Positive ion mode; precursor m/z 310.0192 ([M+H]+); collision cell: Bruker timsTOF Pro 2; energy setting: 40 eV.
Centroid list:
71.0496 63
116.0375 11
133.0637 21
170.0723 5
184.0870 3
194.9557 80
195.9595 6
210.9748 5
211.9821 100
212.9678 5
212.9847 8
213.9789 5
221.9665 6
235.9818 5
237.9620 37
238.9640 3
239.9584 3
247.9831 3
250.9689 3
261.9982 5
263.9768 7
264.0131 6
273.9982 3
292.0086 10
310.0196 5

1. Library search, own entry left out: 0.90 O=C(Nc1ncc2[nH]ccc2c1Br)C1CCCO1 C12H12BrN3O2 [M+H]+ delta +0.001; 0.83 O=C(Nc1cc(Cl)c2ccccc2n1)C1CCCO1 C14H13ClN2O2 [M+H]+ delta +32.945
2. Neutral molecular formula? C12H12BrN3O2
3. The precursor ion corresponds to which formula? C12H13BrN3O2+
4. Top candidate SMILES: O=C(Nc1cc(Br)c2cc[nH]c2n1)C1CCCO1
5. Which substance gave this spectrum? N-{4-bromo-1H-pyrrolo[2,3-b]pyridin-6-yl}oxolane-2-carboxamide
